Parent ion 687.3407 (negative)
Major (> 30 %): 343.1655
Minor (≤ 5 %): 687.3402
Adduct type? [2M-H]-. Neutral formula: C19H24N2O4. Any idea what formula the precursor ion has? C38H47N4O8-. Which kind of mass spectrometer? Bruker timsTOF Pro 2. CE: 20 eV. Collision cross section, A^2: 253.3.
